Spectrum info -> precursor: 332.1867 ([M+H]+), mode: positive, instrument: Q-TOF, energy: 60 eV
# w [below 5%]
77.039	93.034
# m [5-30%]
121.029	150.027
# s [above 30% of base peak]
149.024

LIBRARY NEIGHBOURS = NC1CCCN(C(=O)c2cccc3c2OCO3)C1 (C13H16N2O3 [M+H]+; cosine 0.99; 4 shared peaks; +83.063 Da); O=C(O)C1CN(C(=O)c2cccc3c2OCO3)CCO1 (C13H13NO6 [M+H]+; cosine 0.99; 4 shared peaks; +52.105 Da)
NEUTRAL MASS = 331.1784
CANDIDATE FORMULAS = C20H21N5 (-0.8 ppm), C19H25NO4 (+3.2 ppm), C17H22FN5O (-4.3 ppm), C9H27Cl2N9 (+8.4 ppm), C10H24F3N7S (+8.5 ppm); 27 CHNOPSFCl formulas within 10 ppm
FORMULA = C19H25NO4
PRECURSOR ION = C19H26NO4+
FRAGMENTS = 149.024 C8H5O3+; 121.029 C7H5O2+
SMILES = C(=O)(c1cccc2c1OCO2)N1CCCC1C1CCCCC1(C)O
